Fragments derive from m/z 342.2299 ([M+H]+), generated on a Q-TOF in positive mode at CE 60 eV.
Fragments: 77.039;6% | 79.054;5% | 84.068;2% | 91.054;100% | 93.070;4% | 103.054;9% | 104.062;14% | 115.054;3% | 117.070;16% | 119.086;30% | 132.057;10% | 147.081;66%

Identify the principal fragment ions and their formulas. 147.081 C10H11O+, 119.086 C9H11+, 91.054 C7H7+. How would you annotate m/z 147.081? C10H11O+. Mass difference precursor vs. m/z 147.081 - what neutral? C9H17N5. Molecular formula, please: C19H27N5O. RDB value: 9. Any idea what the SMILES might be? CCc1nc(CN2CCN(C(=O)c3ccc(C(C)C)cc3)CC2)n[nH]1.
